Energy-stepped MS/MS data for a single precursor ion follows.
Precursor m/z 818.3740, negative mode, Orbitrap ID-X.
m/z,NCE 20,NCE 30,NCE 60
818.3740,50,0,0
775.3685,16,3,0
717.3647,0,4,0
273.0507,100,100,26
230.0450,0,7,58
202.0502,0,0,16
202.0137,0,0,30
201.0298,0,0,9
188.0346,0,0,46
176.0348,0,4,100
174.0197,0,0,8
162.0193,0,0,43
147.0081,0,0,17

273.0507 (C13H9N2O5-) rules the low-energy spectrum, and 176.0348 (C9H6NO3-) rules the high-energy one.
Q: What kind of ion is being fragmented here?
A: [M-H]-
Q: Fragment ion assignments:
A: 775.3685 C41H47N10O6-, 273.0507 C13H9N2O5-, 230.0450 C12H8NO4-, 202.0502 C11H8NO3-, 202.0137 C10H4NO4-, 188.0346 C10H6NO3-, 176.0348 C9H6NO3-, 162.0193 C8H4NO3-
Q: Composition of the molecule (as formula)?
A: C42H49N11O7
Q: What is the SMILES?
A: CN(C)C(=O)c1cc2cnc(Nc3ccc(N4CCN(CCCCNC(=O)COc5cccc6c5C(=O)N(C5CCC(=O)NC5=O)C6=O)CC4)cn3)nc2n1C1CCCC1
Q: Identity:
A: BSJ-04-132
